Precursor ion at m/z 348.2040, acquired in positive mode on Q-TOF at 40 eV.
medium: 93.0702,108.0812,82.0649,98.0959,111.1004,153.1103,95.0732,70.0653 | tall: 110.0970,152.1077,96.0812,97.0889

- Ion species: [M+H]+
- Suggest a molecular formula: C17H25N5O3
- 2D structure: COC(=O)c1cn(C2CCN(C(C)c3ncc(C(C)(C)C)o3)C2)nn1
- Name: methyl 1-{1-[1-(5-tert-butyl-1,3-oxazol-2-yl)ethyl]pyrrolidin-3-yl}-1H-1,2,3-triazole-4-carboxylate
